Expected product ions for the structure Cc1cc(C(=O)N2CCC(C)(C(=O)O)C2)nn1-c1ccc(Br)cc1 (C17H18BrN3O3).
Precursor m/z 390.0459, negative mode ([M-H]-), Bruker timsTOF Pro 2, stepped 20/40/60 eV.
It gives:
{"mz_values": [78.919, 193.961, 234.987, 277.993, 346.055, 390.045], "intensity_values": [27, 100, 34, 9, 13, 96], "ion": ["Br-", "", "C10H8BrN2-", "C11H9BrN3O-", "C16H17BrN3O-", "C17H17BrN3O3-"]}
Collision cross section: 187.2
